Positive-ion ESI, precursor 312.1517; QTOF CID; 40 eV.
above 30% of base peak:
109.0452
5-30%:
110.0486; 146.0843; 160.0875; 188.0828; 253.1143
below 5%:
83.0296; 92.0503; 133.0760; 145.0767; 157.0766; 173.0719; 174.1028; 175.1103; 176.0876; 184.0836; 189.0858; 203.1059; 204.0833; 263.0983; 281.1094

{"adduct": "[M+H]+", "formula": "C18H18FN3O", "smiles": "Cc1ccc2nc(CN(C)Cc3ccc(F)cc3)cc(=O)n2c1"}
